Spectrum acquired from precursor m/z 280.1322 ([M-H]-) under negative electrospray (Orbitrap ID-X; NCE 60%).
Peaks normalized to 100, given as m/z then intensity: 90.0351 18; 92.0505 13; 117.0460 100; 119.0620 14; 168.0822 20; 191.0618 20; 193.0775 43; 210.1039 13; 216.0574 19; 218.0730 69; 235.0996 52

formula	C14H15N7
smiles	N=C(N)c1ccc(N=NNc2ccc(C(=N)N)cc2)cc1
name	Diminazene
